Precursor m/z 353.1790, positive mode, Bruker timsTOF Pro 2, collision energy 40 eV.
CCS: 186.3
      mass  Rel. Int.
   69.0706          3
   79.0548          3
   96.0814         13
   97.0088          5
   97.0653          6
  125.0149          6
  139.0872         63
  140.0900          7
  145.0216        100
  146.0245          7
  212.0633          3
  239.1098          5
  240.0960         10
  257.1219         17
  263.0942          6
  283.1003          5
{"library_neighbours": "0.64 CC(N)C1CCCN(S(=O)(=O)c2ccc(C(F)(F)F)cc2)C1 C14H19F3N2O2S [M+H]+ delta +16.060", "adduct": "[M+H]+", "formula": "C17H22F2N4O2", "fragments": "263.0942 C12H12FN4O2+, 257.1219 C11H15F2N4O+, 240.0960 C11H12F2N3O+, 239.1098 C11H13F2N4+, 145.0216 C5H3F2N2O+, 125.0149 C5H2FN2O+, 97.0653 C6H9O+, 96.0814 C6H10N+", "smiles": "CC1(CC(=O)N2CC3CCC(C2)N3C(=O)c2cc(C(F)F)[nH]n2)CC1"}
